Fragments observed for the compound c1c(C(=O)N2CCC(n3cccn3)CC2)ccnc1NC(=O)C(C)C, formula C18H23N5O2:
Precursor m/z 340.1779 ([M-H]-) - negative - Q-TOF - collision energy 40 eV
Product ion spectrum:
67.0303 158 C3H3N2-
93.0458 216 C5H5N2-
163.0877 202 C9H11N2O-
202.0988 368 C11H12N3O-
270.1361 417 C14H16N5O-
272.1407 221 C15H18N3O2-
340.1787 999 C18H22N5O2-
Collision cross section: 183.3
